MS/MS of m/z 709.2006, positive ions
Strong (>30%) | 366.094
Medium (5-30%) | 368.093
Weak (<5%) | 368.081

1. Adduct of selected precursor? [2M+Na]+
2. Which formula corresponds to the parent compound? C16H19F2NO3S
3. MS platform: Bruker timsTOF Pro 2
4. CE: 60 eV
5. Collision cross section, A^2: 240.0
